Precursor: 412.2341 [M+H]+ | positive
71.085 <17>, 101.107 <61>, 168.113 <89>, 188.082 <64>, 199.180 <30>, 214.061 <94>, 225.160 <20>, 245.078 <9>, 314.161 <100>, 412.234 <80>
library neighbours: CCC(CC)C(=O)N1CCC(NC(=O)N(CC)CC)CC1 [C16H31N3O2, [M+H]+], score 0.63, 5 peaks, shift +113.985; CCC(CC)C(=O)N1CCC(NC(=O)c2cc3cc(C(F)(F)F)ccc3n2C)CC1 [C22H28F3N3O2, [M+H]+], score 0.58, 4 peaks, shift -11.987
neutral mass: 411.2270
formula: C22H29N5O3
fragments: 314.161 C16H20N5O2+, 214.061 C11H8N3O2+, 188.082 C10H10N3O+
smiles: C1CN(C(=O)C(CC)CC)CCC1NC(=O)Nc1ccc(Oc2cccnc2)nc1
instrument: Orbitrap ID-X
collision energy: NCE 20
